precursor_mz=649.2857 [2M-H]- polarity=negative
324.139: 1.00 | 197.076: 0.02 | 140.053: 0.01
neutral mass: 325.1460
formula: C15H23N3O3S
smiles: CC(C)Cc1nc(C(=O)N2CCC(C)(NCC(=O)O)C2)cs1
instrument: Bruker timsTOF Pro 2
collision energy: stepped 20/40/60 eV
ccs: 244.3
